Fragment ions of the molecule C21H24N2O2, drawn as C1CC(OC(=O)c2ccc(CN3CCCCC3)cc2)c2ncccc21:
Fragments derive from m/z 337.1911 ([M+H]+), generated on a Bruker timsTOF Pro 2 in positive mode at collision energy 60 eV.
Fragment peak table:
77.038, 40; 91.054, 77; 107.050, 70; 117.057, 26; 118.065, 100; 119.048, 39; 129.071, 34; 135.047, 48
